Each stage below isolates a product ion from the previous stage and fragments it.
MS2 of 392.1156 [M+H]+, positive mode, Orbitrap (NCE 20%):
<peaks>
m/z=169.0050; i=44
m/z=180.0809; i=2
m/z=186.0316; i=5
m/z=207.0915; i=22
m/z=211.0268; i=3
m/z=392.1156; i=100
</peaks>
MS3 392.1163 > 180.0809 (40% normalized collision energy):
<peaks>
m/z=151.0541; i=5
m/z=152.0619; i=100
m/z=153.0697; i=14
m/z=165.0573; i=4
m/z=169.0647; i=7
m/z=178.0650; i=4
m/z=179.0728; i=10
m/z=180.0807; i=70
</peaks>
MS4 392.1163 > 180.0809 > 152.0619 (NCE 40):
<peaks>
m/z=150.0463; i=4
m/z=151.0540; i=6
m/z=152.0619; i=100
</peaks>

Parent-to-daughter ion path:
C22H19ClN3O2+ -(C9H9ClN2O2)-> C13H10N+ -(CH2N)-> C12H8+
Suggest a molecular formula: C22H18ClN3O2
Proposed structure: c12ccccc1n(C)c1ccc(C=NNC(=O)c3cc(Cl)ccc3OC)cc21
State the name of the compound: 5-chloro-2-methoxy-N'-[(9-methyl-9H-carbazol-3-yl)methylene]benzohydrazide
